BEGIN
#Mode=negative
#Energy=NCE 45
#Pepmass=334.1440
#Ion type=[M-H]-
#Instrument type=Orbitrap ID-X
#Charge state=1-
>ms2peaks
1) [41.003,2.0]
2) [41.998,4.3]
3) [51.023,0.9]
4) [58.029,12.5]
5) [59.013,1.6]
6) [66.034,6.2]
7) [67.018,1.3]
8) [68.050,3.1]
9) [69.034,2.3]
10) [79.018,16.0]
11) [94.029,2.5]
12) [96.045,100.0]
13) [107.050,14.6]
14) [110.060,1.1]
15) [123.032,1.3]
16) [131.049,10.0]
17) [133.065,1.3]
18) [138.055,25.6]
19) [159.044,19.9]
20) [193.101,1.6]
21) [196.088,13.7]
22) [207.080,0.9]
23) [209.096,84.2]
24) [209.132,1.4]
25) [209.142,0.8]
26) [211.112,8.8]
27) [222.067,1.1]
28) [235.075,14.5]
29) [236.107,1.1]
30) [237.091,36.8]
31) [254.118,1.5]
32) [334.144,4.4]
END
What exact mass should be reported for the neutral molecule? 335.1521
Formula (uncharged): C21H21NO3
For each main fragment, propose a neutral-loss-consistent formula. 237.091 C16H13O2-; 235.075 C16H11O2-; 209.096 C15H13O-; 159.044 C10H7O2-; 138.055 C7H8NO2-; 107.050 C7H7O-; 96.045 C5H6NO-; 79.018 C5H3O-
The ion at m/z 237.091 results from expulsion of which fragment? C5H7NO
Give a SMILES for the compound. Cc1ccc(O)c(C(CC(=O)NCc2ccco2)c2ccccc2)c1
